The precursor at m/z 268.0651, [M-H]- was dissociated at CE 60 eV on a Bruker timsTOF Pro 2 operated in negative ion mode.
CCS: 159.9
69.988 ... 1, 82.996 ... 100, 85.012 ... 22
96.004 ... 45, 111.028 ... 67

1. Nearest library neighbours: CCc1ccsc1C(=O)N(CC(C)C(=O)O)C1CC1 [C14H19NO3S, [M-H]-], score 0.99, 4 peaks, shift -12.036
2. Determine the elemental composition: C12H15NO4S
3. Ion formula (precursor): C12H14NO4S-
4. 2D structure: c1csc(C(=O)N2CCOCC2C(=O)O)c1CC
